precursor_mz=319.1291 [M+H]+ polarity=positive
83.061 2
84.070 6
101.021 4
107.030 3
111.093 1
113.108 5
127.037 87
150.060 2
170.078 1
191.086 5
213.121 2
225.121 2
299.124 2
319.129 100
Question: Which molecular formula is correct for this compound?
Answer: C14H20F2N2O2S
Question: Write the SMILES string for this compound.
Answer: CS(=O)(=O)CCN1CCN(Cc2ccc(F)cc2F)CC1
Question: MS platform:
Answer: Bruker timsTOF Pro 2
Question: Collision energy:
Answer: stepped 20/40/60 eV
Question: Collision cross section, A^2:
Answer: 164.7
